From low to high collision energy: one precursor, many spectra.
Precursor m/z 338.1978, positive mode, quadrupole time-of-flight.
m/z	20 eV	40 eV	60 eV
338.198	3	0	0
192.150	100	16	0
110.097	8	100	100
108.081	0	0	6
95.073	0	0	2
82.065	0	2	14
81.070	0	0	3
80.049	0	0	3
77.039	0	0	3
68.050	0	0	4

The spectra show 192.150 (C11H18N3+) as the strongest signal at low energy, with 110.097 (C7H12N+) taking its place at high energy.
Adduct:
[M+H]+
Assign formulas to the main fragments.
192.150 C11H18N3+; 110.097 C7H12N+; 82.065 C5H8N+
Formula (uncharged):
C19H23N5O
Predicted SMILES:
Cc1cnn(CC2CCCN2C(C)c2nnc(-c3ccccc3)o2)c1
